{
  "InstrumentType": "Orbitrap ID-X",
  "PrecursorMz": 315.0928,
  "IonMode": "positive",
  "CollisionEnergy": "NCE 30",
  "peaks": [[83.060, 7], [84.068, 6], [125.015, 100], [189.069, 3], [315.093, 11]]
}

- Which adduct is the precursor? [M+H]+
- From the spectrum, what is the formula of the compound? C14H19ClN2O2S
- Predicted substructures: tertiary amine, sulfonamide, benzene ring, piperazine, aryl chloride
- Resolved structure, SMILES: O=S(=O)(C1CC1)N1CCN(Cc2ccc(Cl)cc2)CC1
